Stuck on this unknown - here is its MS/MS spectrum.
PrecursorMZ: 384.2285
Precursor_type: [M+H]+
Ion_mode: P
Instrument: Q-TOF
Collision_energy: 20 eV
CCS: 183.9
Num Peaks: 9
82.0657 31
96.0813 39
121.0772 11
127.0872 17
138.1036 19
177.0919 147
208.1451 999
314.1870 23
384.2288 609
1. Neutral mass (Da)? 383.2209
2. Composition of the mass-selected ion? C22H30N3O3+
3. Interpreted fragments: 208.1451 C11H18N3O+; 177.0919 C11H13O2+; 96.0813 C6H10N+; 82.0657 C5H8N+
4. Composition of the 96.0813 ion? C6H10N+
5. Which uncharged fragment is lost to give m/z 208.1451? C11H12O2
6. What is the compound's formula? C22H29N3O3
7. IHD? 10
8. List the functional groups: amide, methoxy, benzene ring, pyrrolidine
9. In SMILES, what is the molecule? COc1ccc(CCCC(=O)N2CCC3CCC32c2nnc(C(C)C)o2)cc1
